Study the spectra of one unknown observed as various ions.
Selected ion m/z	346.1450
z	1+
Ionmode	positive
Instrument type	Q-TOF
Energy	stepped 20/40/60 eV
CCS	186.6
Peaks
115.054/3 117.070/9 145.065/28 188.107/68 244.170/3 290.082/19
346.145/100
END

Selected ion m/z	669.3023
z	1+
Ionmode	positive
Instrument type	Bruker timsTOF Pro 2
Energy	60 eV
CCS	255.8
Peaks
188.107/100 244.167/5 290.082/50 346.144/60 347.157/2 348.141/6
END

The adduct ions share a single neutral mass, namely 323.1558 from 346.1450 as [M+Na]+; 323.1565 from 669.3023 as [2M+Na]+.
{"formula": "C17H25NO3S", "fragments": "from the [M+Na]+ precursor, 290.082 C13H17NNaO3S+, 244.170 C16H22NO+, 188.107 C12H14NO+, 145.065 C10H9O+, 117.070 C9H9+", "smiles": "CC(C)(C)N(CCS(C)(=O)=O)C(=O)c1ccc2c(c1)CCC2", "name": "N-tert-butyl-N-(2-methanesulfonylethyl)-2,3-dihydro-1H-indene-5-carboxamide"}
